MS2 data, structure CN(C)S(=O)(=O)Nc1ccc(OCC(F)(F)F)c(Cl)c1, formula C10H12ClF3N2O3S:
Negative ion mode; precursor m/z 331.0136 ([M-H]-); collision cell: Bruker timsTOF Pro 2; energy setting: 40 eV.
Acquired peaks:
108.013 1.00 C2H6NO2S- | 139.991 0.56 C6H3ClNO- | 203.954 0.40 C6H3ClNO3S- | 248.004 0.35 | 64.970 0.17 HO2S- | 63.963 0.08 O2S- | 169.018 0.03
Ion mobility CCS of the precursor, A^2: 166.7
